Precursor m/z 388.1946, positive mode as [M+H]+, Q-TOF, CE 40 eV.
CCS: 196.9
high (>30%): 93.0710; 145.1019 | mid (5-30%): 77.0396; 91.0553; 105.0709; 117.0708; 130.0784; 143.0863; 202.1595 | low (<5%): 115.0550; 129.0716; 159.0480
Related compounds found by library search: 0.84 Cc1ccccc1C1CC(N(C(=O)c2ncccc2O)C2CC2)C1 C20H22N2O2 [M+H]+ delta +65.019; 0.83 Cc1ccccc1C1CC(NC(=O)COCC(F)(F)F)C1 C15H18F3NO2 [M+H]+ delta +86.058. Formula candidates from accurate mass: C22H29NO3S (+1.3 ppm), C12H27F2N7O3S (+2.3 ppm), C11H29N7O6S (-6.9 ppm); 69 CHNOPSFCl formulas within 10 ppm. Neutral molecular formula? C22H29NO3S. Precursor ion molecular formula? C22H30NO3S+. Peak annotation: 202.1595 C14H20N+, 145.1019 C11H13+, 130.0784 C10H10+, 117.0708 C9H9+, 105.0709 C8H9+, 93.0710 C7H9+, 91.0553 C7H7+, 77.0396 C6H5+. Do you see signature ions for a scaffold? 91.0553 = benzyl/tropylium, 77.0396 = phenyl. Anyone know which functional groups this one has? amide; sulfone; benzene ring. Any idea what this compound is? N-cyclopropyl-N-[3-(2-methylphenyl)cyclobutyl]-6,6-dioxo-6lambda6-thiaspiro[2.5]octane-1-carboxamide. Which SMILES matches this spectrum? Cc1ccccc1C1CC(N(C(=O)C2CC23CCS(=O)(=O)CC3)C2CC2)C1.
